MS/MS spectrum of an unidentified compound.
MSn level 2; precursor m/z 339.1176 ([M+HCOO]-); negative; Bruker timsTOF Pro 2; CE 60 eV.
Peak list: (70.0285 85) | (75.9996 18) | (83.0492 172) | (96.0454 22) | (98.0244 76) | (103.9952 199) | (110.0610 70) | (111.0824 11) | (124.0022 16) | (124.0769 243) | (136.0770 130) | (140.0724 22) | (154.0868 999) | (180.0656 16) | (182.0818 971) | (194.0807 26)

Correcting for [M+HCOO]-, the parent compound comes out at 339.1176 - 44.9982 = 294.1194 Da.
Of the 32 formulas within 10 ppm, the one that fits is C12H17F3N2O3 (+0.9 ppm, RDBE 4).
Breaking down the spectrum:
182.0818 C9H12NO3-, loss of C4H6F3NO2
154.0868 C8H12NO2-, loss of C5H6F3NO3
124.0769 C7H10NO-, loss of C6H8F3NO4
103.9952 C3F2NO-, loss of C10H18FNO4
83.0492 C5H7O-, loss of C8H11F3N2O4
Annotated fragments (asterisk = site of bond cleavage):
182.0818 *C(=O)CC(*)C(=O)NC1CCCOC1
83.0492 *C1CCCOC1
Solution: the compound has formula C12H17F3N2O3 and SMILES O=C(NC1CCCOC1)C1CC(=O)N(CC(F)(F)F)C1.
Closely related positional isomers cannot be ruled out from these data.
